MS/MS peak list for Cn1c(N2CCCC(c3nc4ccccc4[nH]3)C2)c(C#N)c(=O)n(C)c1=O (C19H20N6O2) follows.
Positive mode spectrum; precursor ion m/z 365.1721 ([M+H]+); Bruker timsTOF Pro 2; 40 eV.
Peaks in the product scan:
strong (>30%): 145.077 185.108 228.114 365.173
medium (5-30%): 107.025 131.061 132.069 158.084 171.092 172.097 173.107 183.092 190.098 193.073 200.119 241.145 247.120 251.130 277.109 308.151
Ion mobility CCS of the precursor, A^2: 189.6
